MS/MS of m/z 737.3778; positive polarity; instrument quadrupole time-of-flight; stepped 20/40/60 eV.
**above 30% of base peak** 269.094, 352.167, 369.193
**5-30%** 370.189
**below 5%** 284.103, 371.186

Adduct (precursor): [2M+H]+
Molecule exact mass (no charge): 368.1848
Best-matching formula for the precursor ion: C40H49N8O6+
What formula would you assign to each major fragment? 369.193 C20H25N4O3+, 352.167 C20H22N3O3+, 284.103 C15H14N3O3+, 269.094 C15H13N2O3+
What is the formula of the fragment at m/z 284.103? C15H14N3O3+
Which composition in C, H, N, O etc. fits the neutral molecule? C20H24N4O3
Functional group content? amide, benzene ring, piperidine
Candidate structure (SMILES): c1(C(N)=O)cc(C(=O)Nc2ccc(C)c(C(=O)N3CCCCC3)c2)n(C)c1
